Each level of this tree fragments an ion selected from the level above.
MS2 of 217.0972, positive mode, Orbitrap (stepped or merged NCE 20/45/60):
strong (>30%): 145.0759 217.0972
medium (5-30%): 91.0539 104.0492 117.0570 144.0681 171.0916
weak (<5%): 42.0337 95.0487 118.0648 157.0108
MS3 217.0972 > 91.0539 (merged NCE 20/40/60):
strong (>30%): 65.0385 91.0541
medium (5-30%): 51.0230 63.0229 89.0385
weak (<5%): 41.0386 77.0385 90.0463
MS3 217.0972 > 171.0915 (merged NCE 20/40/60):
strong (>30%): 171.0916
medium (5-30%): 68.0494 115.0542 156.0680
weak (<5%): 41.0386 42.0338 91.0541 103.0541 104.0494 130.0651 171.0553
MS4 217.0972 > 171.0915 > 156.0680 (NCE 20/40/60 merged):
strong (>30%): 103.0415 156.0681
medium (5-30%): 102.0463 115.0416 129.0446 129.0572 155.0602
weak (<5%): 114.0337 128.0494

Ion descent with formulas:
C12H13N2O2+ -(CH2O2)-> C11H11N2+ -(CH3)-> C10H8N2+
ADDUCT: [M+H]+
FORMULA: C12H12N2O2
SMILES: CC(C(=O)O)n1ccnc1-c1ccccc1
